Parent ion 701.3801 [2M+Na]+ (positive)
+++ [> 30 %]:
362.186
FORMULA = C20H25N3O2
INSTRUMENT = Bruker timsTOF Pro 2
COLLISION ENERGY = 60 eV
CCS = 271.6
